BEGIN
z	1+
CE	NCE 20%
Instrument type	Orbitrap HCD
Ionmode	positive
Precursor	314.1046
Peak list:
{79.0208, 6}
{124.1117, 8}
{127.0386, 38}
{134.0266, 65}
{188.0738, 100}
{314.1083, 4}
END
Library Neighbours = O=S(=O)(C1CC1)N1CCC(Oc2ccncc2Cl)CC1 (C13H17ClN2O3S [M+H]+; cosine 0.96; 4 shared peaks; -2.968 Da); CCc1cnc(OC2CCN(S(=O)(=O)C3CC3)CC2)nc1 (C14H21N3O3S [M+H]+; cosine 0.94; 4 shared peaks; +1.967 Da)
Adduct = [M+H]+
Candidate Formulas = C11H17F2NO7 (0.0 ppm), C10H13ClFN9 (+2.2 ppm), C14H19NO5S (-3.4 ppm), C9H18Cl2FN7 (-3.7 ppm); 24 CHNOPSFCl formulas within 5 ppm
Formula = C14H19NO5S
Fragments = 188.0738 C8H14NO2S+; 134.0266 C4H8NO2S+; 127.0386 C6H7O3+
Rdbe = 6
Smiles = Cc1cc(OC2CCN(S(=O)(=O)C3CC3)CC2)cc(=O)o1
